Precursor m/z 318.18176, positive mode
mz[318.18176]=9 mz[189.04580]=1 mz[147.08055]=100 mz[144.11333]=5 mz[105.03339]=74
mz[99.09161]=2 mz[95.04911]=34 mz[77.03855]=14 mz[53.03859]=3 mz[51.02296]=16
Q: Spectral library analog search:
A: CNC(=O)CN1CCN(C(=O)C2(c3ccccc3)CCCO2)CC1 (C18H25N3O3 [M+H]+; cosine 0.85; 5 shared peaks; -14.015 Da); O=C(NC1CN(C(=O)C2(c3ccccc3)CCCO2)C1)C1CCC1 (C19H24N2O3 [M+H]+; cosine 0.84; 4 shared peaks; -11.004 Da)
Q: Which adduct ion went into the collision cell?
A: [M+H]+
Q: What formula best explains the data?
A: C17H23N3O3
Q: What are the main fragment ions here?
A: 147.08055 C10H11O+, 105.03339 C7H5O+, 95.04911 C6H7O+, 77.03855 C6H5+, 51.02296 C4H3+
Q: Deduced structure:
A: NC(=O)CN1CCN(C(=O)C2(c3ccccc3)CCCO2)CC1
Q: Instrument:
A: Orbitrap ID-X, MSn scans merged into one pseudo-MS2
Q: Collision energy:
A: NCE 20/30/40/60 merged
